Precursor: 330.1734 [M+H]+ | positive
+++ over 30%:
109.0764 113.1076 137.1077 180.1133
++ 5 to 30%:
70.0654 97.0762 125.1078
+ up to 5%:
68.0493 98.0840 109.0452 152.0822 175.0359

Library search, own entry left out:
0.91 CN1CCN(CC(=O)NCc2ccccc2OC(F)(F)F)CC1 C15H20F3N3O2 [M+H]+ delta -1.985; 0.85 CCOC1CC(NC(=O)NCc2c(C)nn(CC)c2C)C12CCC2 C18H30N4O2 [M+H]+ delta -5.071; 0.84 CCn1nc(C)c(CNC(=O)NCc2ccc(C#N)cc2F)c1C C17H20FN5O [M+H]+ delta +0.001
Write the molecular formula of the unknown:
C17H20FN5O
Structure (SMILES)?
CCn1nc(C)c(CNC(=O)NCc2cc(C#N)ccc2F)c1C
Which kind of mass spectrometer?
Bruker timsTOF Pro 2
Which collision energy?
40 eV
Collision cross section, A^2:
169.4
